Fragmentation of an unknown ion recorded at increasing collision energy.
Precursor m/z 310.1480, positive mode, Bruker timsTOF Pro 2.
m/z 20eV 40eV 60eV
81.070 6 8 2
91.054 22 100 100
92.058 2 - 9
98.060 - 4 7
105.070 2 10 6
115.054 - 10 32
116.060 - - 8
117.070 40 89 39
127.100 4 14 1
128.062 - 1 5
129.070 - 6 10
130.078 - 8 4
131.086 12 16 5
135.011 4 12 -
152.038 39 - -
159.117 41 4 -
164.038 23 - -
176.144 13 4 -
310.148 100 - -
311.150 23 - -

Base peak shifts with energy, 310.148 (C16H24NO3S+) first, then 91.054 (C7H7+) at the top of the ramp.
{"adduct": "[M+H]+", "formula": "C16H23NO3S", "smiles": "CC(C(=O)N1CCCC1CCc1ccccc1)S(C)(=O)=O"}
